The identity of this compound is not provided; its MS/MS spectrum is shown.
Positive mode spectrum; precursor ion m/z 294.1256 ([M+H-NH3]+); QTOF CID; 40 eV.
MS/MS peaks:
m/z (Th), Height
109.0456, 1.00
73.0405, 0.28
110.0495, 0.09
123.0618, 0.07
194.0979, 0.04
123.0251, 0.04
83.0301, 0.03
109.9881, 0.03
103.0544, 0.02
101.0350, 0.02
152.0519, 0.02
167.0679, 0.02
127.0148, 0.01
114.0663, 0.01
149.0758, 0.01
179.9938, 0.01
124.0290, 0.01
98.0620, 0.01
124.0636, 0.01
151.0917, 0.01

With [M+H-NH3]+ as the ion type, we get M = 294.1256 + 16.0193 = 310.1449.
Q: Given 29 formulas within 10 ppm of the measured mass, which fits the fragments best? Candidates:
C11H20F2N4O4 -1.3 ppm, 93%
C14H19FN4O3 +2.4 ppm, 99%
C8H20FN8O2P +5.8 ppm, 98%
C9H19F5N4O2 +6.6 ppm, 93%
No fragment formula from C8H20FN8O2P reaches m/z 109.9881, yet C14H19FN4O3 explains it as C4NO3+.
Of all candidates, C14H19FN4O3 explains the product ions best (+2.4 ppm, RDBE 7).
Can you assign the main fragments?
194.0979 C11H13FNO+, loss of C3H4N2O2
123.0618 C8H8F+, loss of C6H9N3O3
109.0456 C7H6F+, loss of C7H11N3O3; fluorobenzyl
73.0405 C2H5N2O+, loss of C12H12FNO2
Fragment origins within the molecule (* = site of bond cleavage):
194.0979 *C(=O)NCC(C)(C)c1ccccc1F
Note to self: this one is C(NC(=O)NC(C(N)=O)C(N)=O)C(C)(C)c1ccccc1F, C14H19FN4O3.
